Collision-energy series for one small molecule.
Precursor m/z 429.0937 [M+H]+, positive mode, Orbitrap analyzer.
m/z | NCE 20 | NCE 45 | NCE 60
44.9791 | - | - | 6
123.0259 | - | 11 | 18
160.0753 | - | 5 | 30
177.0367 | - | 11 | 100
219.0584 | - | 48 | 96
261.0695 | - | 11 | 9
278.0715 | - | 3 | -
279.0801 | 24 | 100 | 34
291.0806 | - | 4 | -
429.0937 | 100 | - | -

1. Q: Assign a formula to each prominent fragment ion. 279.0801 C13H15N2O3S+; 261.0695 C13H13N2O2S+; 219.0584 C11H11N2OS+; 123.0259 C7H7S+
2. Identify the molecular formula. C21H20N2O4S2
3. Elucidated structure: c1(-c2ccc(OC)cc2)nc(NC(=O)CSc2ccccc2)sc1CCC(=O)O
